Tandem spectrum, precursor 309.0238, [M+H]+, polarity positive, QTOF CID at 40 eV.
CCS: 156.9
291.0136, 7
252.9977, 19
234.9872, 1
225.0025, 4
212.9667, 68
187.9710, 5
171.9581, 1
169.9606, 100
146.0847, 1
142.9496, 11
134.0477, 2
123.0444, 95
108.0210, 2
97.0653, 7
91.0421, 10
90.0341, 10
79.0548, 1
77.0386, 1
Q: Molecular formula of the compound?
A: C13H13BrN2O2
Q: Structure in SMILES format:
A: o1c(CC)ccc1C(=O)Nc1ncc(C)cc1Br
Q: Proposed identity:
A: N-(3-bromo-5-methylpyridin-2-yl)-5-ethylfuran-2-carboxamide
